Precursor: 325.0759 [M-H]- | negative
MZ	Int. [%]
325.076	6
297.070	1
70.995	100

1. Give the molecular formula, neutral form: C16H14N4O2S
2. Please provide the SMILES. Cc1nnsc1C(=O)NCc1cccc(Oc2ccccn2)c1
3. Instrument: Orbitrap ID-X
4. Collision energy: 15% (normalized)
